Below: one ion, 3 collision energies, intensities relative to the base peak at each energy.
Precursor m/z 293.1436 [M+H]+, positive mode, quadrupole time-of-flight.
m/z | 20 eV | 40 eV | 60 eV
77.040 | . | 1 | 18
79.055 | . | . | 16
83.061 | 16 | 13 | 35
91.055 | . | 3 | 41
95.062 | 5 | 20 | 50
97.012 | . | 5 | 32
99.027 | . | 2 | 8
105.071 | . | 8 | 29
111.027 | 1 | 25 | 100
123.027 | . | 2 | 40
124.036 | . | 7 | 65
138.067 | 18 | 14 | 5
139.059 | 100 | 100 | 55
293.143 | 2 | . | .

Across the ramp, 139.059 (C8H11S+) is the base peak at the low end and 111.027 (C6H7S+) at the high end.
1. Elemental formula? C14H20N4OS
2. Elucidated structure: Cc1cc(C(C)NC(=O)NCc2c[nH]nc2C)c(C)s1
3. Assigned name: 1-[1-(2,5-dimethylthiophen-3-yl)ethyl]-3-[(3-methyl-1H-pyrazol-4-yl)methyl]urea
